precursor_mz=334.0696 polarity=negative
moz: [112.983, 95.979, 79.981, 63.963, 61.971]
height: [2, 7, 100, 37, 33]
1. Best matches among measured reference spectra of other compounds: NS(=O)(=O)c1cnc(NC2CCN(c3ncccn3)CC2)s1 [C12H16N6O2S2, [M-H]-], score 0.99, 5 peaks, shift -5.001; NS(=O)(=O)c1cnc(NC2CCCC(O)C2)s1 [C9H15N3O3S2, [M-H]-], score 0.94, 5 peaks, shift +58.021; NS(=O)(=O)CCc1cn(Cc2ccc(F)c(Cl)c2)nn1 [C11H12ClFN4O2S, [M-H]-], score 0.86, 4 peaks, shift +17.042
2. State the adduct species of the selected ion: [M-H]-
3. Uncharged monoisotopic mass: 335.0762
4. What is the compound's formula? C15H17N3O2S2
5. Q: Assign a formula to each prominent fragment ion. 95.979 C3N2S-; 79.981 H2NO2S-; 63.963 O2S-; 61.971 NOS-
6. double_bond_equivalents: 9
7. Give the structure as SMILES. NS(=O)(=O)c1cnc(NCC2CC23CCc2ccccc23)s1
8. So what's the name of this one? 2-[({2',3'-dihydrospiro[cyclopropane-1,1'-inden]-3-yl}methyl)amino]-1,3-thiazole-5-sulfonamide
9. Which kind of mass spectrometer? Bruker timsTOF Pro 2
10. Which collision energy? 60 eV
11. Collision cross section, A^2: 182.0
